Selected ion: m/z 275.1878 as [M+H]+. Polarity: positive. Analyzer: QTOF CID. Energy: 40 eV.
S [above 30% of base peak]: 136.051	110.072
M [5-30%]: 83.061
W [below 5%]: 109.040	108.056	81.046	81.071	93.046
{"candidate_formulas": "C12H23FN4O2 (+0.1 ppm), C15H22N4O (+4.2 ppm), C12H26N4OS (-8.1 ppm), C10H22F4N4 (+9.0 ppm); 9 CHNOPSFCl formulas within 10 ppm", "formula": "C15H22N4O", "fragments": "136.051 C6H6N3O+; 110.072 C5H8N3+; 108.056 C5H6N3+; 83.061 C4H7N2+", "groups": "urea, pyrimidine", "smiles": "Cc1ncc(NC(=O)NC2CCCC(C3CC3)C2)cn1"}
